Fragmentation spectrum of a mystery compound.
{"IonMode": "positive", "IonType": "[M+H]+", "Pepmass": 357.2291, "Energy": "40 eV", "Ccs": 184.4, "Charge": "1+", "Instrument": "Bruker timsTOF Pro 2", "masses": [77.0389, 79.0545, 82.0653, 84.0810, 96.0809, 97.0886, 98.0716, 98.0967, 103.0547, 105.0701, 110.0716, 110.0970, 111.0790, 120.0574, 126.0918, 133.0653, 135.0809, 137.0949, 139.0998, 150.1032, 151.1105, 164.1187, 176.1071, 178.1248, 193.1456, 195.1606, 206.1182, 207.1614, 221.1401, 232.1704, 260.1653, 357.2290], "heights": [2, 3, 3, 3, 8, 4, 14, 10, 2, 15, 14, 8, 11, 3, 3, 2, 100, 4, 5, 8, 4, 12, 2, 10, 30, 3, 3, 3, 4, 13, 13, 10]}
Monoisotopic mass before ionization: 356.2212. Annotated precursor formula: C20H29N4O2+. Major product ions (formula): 193.1456 C10H17N4+; 135.0809 C9H11O+; 105.0701 C8H9+. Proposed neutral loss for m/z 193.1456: C10H12O2. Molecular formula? C20H28N4O2. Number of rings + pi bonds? 9. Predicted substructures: amide; benzene ring; piperidine. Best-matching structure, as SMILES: CCc1ccccc1OCC(=O)N1CCCC(Cn2nc(C)nc2C)C1.
